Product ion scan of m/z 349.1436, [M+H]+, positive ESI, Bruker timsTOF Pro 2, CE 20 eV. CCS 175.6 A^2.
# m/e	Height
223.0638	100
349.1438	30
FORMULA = C17H21ClN4O2
PRECURSOR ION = C17H22ClN4O2+
FRAGMENTS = 223.0638 C11H12ClN2O+
SMILES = CC(C)(C)c1noc(CNc2cc(N3CCCC3=O)ccc2Cl)n1
